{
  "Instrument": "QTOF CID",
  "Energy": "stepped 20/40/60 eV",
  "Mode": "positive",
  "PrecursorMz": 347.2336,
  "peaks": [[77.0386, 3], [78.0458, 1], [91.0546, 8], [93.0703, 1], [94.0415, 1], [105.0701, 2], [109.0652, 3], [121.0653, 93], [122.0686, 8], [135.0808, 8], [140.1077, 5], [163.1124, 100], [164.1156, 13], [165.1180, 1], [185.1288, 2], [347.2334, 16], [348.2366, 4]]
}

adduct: [M+H]+
neutral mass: 346.2256
formula: C20H30N2O3
diagnostic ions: 91.0546 = benzyl/tropylium, 77.0386 = phenyl
smiles: C12(CCC1)CN(CC(=O)NC(c1ccc(OC)cc1)C(C)C)CCO2
